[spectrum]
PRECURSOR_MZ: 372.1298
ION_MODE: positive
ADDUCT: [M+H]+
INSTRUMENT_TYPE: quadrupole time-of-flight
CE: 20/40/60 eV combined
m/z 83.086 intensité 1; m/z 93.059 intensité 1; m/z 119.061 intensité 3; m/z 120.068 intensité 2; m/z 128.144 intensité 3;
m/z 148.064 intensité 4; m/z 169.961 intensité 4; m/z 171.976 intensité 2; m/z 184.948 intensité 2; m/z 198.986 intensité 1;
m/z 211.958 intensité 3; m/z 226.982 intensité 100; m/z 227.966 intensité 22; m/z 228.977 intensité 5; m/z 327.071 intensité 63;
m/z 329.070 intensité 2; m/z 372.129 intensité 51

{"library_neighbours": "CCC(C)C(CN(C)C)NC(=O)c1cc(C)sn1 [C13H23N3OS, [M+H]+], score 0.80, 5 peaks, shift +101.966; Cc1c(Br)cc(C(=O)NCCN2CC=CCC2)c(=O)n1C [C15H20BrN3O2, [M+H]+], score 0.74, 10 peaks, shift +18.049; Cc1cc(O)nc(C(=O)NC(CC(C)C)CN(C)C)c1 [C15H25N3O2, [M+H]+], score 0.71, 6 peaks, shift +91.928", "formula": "C16H26BrN3O2", "precursor_ion": "C16H27BrN3O2+", "fragments": "327.071 C14H20BrN2O2+; 227.966 C8H7BrNO2+; 226.982 C8H8BrN2O+; 211.958 C7H5BrN2O+; 169.961 C6H5BrN+; 148.064 C8H8N2O+; 119.061 C7H7N2+", "smiles": "Cc1c(Br)cc(C(=O)NC(CC(C)C)CN(C)C)c(=O)n1C", "name": "5-bromo-N-[1-(dimethylamino)-4-methylpentan-2-yl]-1,6-dimethyl-2-oxo-1,2-dihydropyridine-3-carboxamide"}
